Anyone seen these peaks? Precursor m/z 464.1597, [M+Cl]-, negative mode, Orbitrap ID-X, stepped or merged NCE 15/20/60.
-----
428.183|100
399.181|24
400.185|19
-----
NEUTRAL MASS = 429.1913
FORMULA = C23H23N7O2
FRAGMENTS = 428.183 C23H22N7O2-; 399.181 C22H21N7O-
NEUTRAL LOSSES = ClH (hydrogen chloride) to 428.183
RDBE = 16
SMILES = CN1CCN(c2nc(Nc3ccc4c(c3)OCO4)c3cnn(-c4ccccc4)c3n2)CC1
